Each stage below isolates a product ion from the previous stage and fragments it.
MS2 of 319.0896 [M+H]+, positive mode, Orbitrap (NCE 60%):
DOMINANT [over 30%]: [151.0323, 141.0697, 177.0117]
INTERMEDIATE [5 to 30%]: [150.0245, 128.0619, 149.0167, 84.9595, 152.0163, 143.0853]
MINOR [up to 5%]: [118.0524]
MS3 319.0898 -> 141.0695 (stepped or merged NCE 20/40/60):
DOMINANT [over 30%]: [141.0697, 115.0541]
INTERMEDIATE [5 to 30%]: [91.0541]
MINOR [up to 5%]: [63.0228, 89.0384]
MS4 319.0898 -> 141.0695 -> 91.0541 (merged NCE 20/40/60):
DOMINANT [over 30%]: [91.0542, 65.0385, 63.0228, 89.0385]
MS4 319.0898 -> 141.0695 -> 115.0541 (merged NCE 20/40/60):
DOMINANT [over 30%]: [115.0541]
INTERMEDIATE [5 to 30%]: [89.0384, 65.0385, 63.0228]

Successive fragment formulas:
C19H15N2OS+ -(C8H6N2OS)-> C11H9+ -(C4H2)-> C7H7+
C19H15N2OS+ -(C8H6N2OS)-> C11H9+ -(C2H2)-> C9H7+
Question: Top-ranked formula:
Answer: C19H14N2OS
Question: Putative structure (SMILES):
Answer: O=C(Cc1cccc2ccccc12)Nc1ccc2scnc2c1
